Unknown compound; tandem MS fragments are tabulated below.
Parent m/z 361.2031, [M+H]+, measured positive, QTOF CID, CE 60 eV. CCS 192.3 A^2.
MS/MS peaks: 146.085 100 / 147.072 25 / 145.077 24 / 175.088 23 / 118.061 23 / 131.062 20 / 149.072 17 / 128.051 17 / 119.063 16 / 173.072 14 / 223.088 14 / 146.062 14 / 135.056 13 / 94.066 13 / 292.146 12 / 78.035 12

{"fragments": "175.088 C10H11N2O+; 146.085 C9H10N2+; 145.077 C9H9N2+", "formula": "C22H24N4O", "rdbe": "13", "groups": "amide; tertiary amine; aniline nitrogen; benzene ring; pyridine; pyrrolidine", "smiles": "O=C(c1ccc(N2CCC(N3CC=CC3)C2)nc1)N1CCc2ccccc21", "name": "1-{6-[3-(2,5-dihydro-1H-pyrrol-1-yl)pyrrolidin-1-yl]pyridine-3-carbonyl}-2,3-dihydro-1H-indole"}
